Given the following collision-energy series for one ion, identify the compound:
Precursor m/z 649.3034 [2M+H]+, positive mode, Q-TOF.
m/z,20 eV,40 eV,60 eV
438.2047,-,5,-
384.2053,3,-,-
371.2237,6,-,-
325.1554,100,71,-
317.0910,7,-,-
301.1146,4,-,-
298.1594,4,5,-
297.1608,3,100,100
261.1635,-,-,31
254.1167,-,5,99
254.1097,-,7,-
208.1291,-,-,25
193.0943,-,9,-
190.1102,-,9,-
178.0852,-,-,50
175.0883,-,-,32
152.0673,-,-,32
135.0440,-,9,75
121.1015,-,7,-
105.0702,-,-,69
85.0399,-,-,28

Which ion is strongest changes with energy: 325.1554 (C19H21N2O3+) at the low end, 297.1608 (C18H21N2O2+) at the high end.
{"fragments": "325.1554 C19H21N2O3+; 297.1608 C18H21N2O2+; 254.1167 C16H16NO2+; 178.0852 C10H12NO2+; 175.0883 C10H11N2O+; 135.0440 C8H7O2+; 105.0702 C8H9+; 85.0399 C3H5N2O+", "formula": "C19H20N2O3", "smiles": "Cc1ccccc1C1C(=O)NCCN1Cc1ccc(C(=O)O)cc1", "name": "4-{[2-(2-methylphenyl)-3-oxopiperazin-1-yl]methyl}benzoic acid"}
